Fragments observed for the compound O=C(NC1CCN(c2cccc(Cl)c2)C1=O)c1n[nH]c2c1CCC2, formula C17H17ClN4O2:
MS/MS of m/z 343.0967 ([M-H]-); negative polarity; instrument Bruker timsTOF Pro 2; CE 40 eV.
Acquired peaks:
- 176.0824,1.000 [C9H10N3O-]
- 126.0111,0.789 [C6H5ClN-]
- 132.0564,0.759 [C7H6N3-]
- 107.0616,0.694 [C6H7N2-]
- 179.0377,0.414 [C9H8ClN2-]
- 160.0880,0.313 [C9H10N3-]
- 161.0225,0.247
- 189.0537,0.195
- 150.0666,0.192 [C7H8N3O-]
- 235.0289,0.133 [C11H8ClN2O2-]
- 209.0478,0.131
- 105.0452,0.117 [C6H5N2-]
- 216.0781,0.111 [C11H10N3O2-]
- 133.0764,0.109
- 188.0819,0.094 [C10H10N3O-]
- 204.0778,0.074 [C10H10N3O2-]
CCS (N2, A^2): 190.0
